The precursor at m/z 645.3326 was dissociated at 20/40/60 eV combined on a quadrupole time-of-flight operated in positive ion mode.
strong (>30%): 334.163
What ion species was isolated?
[2M+Na]+
Anyone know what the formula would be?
C16H25NO5
MS2 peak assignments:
334.163 C16H25NNaO5+
Compute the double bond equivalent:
5
Give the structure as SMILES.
C1(O)CC(C(=O)NC2C3CCCOC3C2(C)C)=CC(O)C1O
